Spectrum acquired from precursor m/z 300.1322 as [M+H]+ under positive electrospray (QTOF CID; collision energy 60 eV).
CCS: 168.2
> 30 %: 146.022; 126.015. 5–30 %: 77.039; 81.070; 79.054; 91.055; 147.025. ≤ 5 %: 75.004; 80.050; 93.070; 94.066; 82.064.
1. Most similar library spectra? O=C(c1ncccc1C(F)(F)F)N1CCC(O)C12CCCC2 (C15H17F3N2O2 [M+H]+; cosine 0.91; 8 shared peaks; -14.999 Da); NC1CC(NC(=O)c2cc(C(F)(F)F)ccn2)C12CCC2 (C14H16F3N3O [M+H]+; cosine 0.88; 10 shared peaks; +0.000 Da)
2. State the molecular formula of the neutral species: C14H16F3N3O
3. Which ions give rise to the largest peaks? 146.022 C6H3F3N+; 126.015 C6H2F2N+; 77.039 C6H5+
4. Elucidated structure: NC1CN(C(=O)c2cc(C(F)(F)F)ccn2)CC12CCC2
